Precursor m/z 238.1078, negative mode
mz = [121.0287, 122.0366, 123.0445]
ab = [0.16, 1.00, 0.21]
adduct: [M-H]-
neutral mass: 239.1158
formula: C12H17NO4
class: Phenethylamines
name: Methyldopate
smiles: CCOC(=O)C(C)(N)Cc1ccc(O)c(O)c1
instrument: Orbitrap ID-X
collision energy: NCE 60
